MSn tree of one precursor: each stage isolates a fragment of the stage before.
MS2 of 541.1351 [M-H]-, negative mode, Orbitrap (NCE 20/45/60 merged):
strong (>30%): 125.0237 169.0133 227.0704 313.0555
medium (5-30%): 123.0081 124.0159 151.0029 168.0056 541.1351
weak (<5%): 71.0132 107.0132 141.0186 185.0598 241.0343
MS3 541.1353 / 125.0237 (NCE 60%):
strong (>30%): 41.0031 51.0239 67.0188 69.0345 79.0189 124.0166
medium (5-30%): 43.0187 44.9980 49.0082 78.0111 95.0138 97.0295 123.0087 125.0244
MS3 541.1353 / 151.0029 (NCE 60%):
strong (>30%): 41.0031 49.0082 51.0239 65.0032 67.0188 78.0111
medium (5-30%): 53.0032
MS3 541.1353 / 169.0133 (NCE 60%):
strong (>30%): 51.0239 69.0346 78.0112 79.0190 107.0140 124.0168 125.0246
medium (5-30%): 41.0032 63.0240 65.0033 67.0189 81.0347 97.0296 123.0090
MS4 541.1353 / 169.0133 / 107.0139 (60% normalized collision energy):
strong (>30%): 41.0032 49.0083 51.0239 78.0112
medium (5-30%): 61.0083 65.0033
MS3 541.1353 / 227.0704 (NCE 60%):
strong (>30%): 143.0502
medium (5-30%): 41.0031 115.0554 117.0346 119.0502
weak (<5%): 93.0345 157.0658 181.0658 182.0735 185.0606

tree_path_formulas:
C27H25O12-, minus C21H20O9 gives C6H5O3-
C27H25O12-, minus C20H22O8 gives C7H3O4-
C27H25O12-, minus C20H20O7 gives C7H5O5-, minus CH2O3 gives C6H3O2-
C27H25O12-, minus C13H14O9 gives C14H11O3-
- Neutral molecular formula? C27H26O12
- Which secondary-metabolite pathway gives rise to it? Shikimates and Phenylpropanoids > Stilbenoids
- In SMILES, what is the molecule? O=C(OCC1OC(Oc2ccc(C=Cc3cc(O)cc(O)c3)cc2)C(O)C(O)C1O)c1cc(O)c(O)c(O)c1
- Identify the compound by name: Resveratrol 4'-(6-galloylglucoside)
